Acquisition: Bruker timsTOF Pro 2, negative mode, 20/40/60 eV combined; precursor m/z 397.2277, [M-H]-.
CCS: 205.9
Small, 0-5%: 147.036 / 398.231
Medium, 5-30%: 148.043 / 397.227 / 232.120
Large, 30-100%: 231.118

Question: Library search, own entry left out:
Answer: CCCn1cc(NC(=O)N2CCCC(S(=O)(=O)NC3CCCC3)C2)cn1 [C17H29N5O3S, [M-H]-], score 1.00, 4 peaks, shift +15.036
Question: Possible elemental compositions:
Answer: C19H34N4O3S (-0.5 ppm), C12H34N10OS2 (-2.2 ppm), C18H38O7S (+2.9 ppm), C15H33F2N6O2P (-5.3 ppm); 58 CHNOPSFCl formulas within 10 ppm
Question: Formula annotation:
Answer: C19H34N4O3S
Question: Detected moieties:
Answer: tertiary amine, sulfonamide, urea, piperidine, pyrrolidine
Question: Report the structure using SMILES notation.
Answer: C(=O)(NC1CC2CCC(C1)N2C)N1CCCC(S(=O)(=O)NC2CCCC2)C1
